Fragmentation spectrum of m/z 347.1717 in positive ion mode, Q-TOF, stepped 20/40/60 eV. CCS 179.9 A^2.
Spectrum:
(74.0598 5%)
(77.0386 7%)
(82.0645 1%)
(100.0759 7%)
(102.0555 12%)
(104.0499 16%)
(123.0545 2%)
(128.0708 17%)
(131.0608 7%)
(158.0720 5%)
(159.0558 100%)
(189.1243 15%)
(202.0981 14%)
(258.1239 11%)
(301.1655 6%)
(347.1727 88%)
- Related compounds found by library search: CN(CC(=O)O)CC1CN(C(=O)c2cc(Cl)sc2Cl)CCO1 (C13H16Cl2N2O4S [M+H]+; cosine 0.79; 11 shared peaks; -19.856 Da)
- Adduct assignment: [M+H]+
- Formula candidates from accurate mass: C9H24ClFN8O3 (+0.1 ppm), C17H28ClFN2S (-0.4 ppm), C17H22N4O4 (+0.9 ppm), C15H27FN4S2 (-4.9 ppm), C12H20F2N8O2 (-9.5 ppm); 53 CHNOPSFCl formulas within 10 ppm
- Identify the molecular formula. C17H22N4O4
- Fragment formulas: 258.1239 C14H16N3O2+; 202.0981 C11H12N3O+; 189.1243 C8H17N2O3+; 159.0558 C9H7N2O+; 128.0708 C6H10NO2+; 102.0555 C4H8NO2+; 100.0759 C5H10NO+; 77.0386 C6H5+
- Any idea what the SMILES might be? Cc1ccc2[nH]nc(C(=O)N3CCOC(CN(C)CC(=O)O)C3)c2c1
